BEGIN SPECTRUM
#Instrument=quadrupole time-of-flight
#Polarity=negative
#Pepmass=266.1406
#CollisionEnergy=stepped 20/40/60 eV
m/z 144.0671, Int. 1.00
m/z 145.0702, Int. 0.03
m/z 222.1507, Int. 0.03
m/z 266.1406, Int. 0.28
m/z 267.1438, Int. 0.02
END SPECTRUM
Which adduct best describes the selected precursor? [M-H]-. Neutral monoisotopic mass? 267.1471. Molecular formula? C14H21NO4. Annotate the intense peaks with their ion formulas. 222.1507 C13H20NO2-; 144.0671 C6H10NO3-. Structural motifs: carboxylic acid; amide. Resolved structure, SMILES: O=C(CC1=CCCCC1)NC1(C(=O)O)CCOCC1. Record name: 4-[2-(cyclohex-1-en-1-yl)acetamido]oxane-4-carboxylic acid.
